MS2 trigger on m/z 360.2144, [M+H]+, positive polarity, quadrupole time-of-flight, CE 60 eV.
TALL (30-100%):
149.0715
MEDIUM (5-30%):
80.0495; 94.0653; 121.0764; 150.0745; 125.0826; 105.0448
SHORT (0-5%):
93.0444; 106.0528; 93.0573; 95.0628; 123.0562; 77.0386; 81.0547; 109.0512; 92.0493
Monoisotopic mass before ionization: 359.2070. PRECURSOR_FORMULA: C17H26N7O2+. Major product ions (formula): 149.0715 C8H9N2O+; 125.0826 C5H9N4+; 121.0764 C7H9N2+; 105.0448 C6H5N2+; 80.0495 C5H6N+. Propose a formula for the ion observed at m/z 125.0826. C5H9N4+. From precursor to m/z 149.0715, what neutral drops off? C9H17N5O. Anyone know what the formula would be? C17H25N7O2. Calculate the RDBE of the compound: 9. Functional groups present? amide, piperazine, pyrazole. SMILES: Cc1n[nH]c(N2CCN(C(=O)c3c4c(nn3C)C(C)OC(C)C4)CC2)n1.
